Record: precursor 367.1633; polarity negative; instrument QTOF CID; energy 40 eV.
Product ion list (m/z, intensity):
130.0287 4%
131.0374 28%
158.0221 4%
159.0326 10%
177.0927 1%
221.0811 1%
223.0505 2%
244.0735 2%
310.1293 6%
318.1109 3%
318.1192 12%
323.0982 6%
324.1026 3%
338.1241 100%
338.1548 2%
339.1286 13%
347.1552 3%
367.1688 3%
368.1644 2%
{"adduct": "[M-H]-", "formula": "C19H23F3N2O2", "smiles": "CCOc1ccc2cc(C(=O)N3CCC(C(F)(F)F)C(C)(C)C3)[nH]c2c1"}
